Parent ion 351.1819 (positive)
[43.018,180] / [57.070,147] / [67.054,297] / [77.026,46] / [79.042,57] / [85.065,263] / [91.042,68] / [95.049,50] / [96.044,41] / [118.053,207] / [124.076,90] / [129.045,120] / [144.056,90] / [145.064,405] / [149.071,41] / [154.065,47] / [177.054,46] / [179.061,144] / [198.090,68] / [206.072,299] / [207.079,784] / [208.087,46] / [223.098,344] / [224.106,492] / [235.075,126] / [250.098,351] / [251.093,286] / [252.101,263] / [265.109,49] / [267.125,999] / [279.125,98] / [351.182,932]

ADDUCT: [M+H]+
CANDIDATE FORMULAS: C20H22N4O2 (+1.0 ppm), C16H27FO7 (+1.5 ppm), C10H20F2N10O2 (+2.1 ppm), C10H23FN10OS (-4.2 ppm), C16H30O6S (-4.8 ppm); 25 CHNOPSFCl formulas within 5 ppm
FORMULA: C20H22N4O2
FRAGMENTS: 267.125 C15H15N4O+; 251.093 C14H11N4O+; 250.098 C15H12N3O+; 223.098 C13H11N4+; 206.072 C13H8N3+; 145.064 C8H7N3+; 85.065 C5H9O+; 67.054 C5H7+
DIAGNOSTIC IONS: 57.070 = butyl cation
SMILES: COc1cccc(Nc2nc(NCC3CCCO3)c3ccccc3n2)c1
INSTRUMENT: Orbitrap ID-X, MSn scans merged into one pseudo-MS2
COLLISION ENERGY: stepped or merged NCE 20/40/60
